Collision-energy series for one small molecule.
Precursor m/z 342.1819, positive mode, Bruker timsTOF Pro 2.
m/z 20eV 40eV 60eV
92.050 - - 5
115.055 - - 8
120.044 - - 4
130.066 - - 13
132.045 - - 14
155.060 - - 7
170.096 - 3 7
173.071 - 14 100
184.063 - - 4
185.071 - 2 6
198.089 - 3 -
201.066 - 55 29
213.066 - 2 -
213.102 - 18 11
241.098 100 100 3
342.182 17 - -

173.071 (C10H9N2O+) becomes the base peak at high energy, while 241.098 (C14H13N2O2+) holds that role at low energy.
- Adduct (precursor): [M+H]+
- Assign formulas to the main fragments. 241.098 C14H13N2O2+; 213.102 C13H13N2O+; 201.066 C11H9N2O2+; 173.071 C10H9N2O+
- Molecular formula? C19H23N3O3
- Write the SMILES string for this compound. n1c(CCC(=O)N2CCOC(C)C2)n(C2CC2)c(=O)c2ccccc12
